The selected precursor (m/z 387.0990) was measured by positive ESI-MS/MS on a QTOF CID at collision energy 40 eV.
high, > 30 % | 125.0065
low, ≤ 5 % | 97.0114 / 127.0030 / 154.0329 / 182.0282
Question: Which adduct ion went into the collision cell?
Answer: [M+H]+
Question: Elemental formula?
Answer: C17H17F3N2O3S
Question: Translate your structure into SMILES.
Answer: Cc1ccc(C(=O)NCC(=O)NCCOc2ccc(C(F)(F)F)cc2)s1
